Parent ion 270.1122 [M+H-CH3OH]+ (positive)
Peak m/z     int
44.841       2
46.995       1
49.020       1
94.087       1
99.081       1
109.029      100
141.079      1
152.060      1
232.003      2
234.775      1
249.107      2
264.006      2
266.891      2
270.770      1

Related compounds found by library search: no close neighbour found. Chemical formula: C17H19NO4. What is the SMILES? COC(=O)CCN(C(=O)c1coc(C)c1)c1ccccc1C. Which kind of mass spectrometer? Bruker timsTOF Pro 2. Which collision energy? 40 eV. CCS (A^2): 157.9.
